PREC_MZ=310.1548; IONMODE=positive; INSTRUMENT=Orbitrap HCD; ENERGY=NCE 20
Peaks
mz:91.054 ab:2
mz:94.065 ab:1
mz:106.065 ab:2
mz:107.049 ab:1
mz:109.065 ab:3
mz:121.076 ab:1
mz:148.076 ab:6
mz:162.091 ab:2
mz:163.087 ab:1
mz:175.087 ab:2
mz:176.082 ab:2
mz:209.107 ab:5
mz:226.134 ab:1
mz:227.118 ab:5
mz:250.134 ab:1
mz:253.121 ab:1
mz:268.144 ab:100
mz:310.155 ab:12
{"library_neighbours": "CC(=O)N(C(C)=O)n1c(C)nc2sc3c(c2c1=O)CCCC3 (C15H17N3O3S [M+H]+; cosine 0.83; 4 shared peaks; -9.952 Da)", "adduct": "[M+H]+", "formula": "C18H19N3O2", "smiles": "CC(=O)N(C(C)=O)c1ccc(N=Nc2ccccc2C)cc1C", "name": "Diacetazotol"}
